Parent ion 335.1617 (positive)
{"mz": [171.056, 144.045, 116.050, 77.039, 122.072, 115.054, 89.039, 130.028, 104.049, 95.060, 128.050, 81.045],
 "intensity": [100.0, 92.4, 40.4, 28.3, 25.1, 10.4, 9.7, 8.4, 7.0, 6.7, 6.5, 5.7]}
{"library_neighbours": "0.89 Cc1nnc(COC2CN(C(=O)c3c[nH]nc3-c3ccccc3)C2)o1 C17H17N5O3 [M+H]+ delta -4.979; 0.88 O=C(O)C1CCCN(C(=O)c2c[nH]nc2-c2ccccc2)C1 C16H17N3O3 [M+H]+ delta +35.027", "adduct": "[M+H]+", "formula": "C18H18N6O", "fragments": "171.056 C10H7N2O+; 128.050 C9H6N+; 122.072 C6H8N3+; 95.060 C5H7N2+; 81.045 C4H5N2+; 77.039 C6H5+", "groups": "amide, benzene ring, piperazine, pyrazole", "smiles": "C1CN(c2cnccn2)CCN1C(=O)c1c[nH]nc1-c1ccccc1", "instrument": "Bruker timsTOF Pro 2", "collision_energy": "60 eV", "ccs": "170.3"}
